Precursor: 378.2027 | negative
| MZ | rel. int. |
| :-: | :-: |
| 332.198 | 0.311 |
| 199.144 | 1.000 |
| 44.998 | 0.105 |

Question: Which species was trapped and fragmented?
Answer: [M+HCOO]-
Question: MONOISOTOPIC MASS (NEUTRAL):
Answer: 333.2052
Question: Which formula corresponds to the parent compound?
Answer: C18H27N3O3
Question: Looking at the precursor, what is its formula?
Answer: C19H28N3O5-
Question: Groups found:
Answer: amide; methoxy; urea; benzene ring; piperidine
Question: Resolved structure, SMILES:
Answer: COCC(C)NC(=O)C1CCCN(C(=O)Nc2cccc(C)c2)C1
Question: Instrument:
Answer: Orbitrap ID-X
Question: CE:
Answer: NCE 20
